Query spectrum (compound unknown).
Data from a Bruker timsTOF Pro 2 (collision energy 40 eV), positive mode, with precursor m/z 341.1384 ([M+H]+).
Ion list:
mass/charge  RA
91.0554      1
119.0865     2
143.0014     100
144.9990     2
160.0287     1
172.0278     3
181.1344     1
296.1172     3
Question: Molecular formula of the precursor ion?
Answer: C15H22ClN4O3+
Question: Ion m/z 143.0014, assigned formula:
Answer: C5H4ClN2O+
Question: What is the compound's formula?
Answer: C15H21ClN4O3
Question: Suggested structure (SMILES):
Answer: C(N)(=O)C1CCC(C2CCN(C(=O)c3nn(C)cc3Cl)CC2)O1
Question: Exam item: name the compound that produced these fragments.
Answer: (2R,5S)-5-[1-(4-chloro-1-methyl-1H-pyrazole-3-carbonyl)piperidin-4-yl]oxolane-2-carboxamide
